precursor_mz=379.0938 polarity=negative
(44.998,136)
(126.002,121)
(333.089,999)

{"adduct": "[M+HCOO]-", "formula": "C14H17F3N2O2S", "fragments": "333.089 C14H16F3N2O2S-; 126.002 C5H4NOS-", "smiles": "NC(=O)c1ccc(C(=O)NCC2CCC(C(F)(F)F)CC2)s1", "instrument": "Orbitrap ID-X", "collision_energy": "NCE 15%"}
